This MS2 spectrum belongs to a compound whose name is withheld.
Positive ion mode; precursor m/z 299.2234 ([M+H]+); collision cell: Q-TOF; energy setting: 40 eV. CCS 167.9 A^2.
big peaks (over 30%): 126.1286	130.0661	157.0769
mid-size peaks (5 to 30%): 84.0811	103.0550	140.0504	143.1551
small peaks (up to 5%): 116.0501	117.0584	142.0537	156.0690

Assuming [M+H]+, what neutral mass results? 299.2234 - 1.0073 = 298.2161 Da.
Formula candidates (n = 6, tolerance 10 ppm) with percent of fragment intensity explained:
C18H26N4 +1.3 ppm, 100%
C15H27FN4O -2.6 ppm, 43%
C8H24F2N10 +2.6 ppm, 80%
C17H31ClN2 -4.9 ppm, 41%
C18H26N4 (+1.3 ppm, RDBE 8) gives the best fit to the product ions.
Fragment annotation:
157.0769 C10H9N2+, loss of C8H18N2
143.1551 C8H19N2+, loss of C10H8N2
140.0504 C10H6N+, loss of C8H21N3
126.1286 C8H16N+, loss of C10H11N3
84.0811 C5H10N+, loss of C13H17N3; tetrahydropyridinium (piperidine type)
Our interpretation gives N-[(3-phenyl-1H-pyrazol-4-yl)methyl]-1-(propan-2-yl)piperidin-4-amine (C18H26N4): CC(C)N1CCC(NCc2c[nH]nc2-c2ccccc2)CC1
